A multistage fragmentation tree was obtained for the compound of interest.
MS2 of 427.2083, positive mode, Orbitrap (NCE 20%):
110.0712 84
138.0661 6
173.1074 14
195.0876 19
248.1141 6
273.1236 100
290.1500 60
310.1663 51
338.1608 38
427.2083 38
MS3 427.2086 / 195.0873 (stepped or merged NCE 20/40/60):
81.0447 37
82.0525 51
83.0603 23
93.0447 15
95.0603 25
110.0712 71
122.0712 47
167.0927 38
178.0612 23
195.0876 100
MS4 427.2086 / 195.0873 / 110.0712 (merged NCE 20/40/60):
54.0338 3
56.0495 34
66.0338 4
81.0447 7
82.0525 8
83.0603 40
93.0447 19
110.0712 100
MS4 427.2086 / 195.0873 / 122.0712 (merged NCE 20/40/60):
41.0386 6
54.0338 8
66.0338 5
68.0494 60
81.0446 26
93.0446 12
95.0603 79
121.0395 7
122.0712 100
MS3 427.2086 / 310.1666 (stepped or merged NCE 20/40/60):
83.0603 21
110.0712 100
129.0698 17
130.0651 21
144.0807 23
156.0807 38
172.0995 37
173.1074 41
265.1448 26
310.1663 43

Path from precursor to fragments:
C21H27N6O4+, minus C13H16N2O2 gives C8H11N4O2+, minus C3H3NO2 gives C5H8N3+
C21H27N6O4+, minus C13H16N2O2 gives C8H11N4O2+, minus C2H3NO2 gives C6H8N3+
C21H27N6O4+, minus C4H7NO3 gives C17H20N5O+
1. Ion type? [M+H]+
2. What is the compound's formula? C21H26N6O4
3. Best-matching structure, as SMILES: Cc1[nH]c2ccccc2c1CC(NC(=O)C(N)Cc1cnc[nH]1)C(=O)NC(C)C(=O)O
4. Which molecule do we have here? His-[D-2-ME-Trp]-Ala
